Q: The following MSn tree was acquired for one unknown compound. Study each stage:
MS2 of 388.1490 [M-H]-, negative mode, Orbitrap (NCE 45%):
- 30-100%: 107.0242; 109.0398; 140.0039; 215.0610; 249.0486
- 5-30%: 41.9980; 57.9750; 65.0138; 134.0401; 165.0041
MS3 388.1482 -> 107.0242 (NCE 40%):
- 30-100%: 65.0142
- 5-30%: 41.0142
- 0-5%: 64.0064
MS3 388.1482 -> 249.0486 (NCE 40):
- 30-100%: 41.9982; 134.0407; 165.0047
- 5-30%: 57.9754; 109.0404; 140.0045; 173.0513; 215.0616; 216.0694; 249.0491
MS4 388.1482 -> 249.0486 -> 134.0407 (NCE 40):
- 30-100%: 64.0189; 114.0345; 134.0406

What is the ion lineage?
C20H23FN3O2S- -(C15H20FNOS)-> C5H3N2O-
1. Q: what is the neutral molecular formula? C20H24FN3O2S
2. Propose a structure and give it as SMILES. C1CCC(CNC(=O)Cc2cc(=O)nc(SCc3ccc(F)cc3)[nH]2)CC1
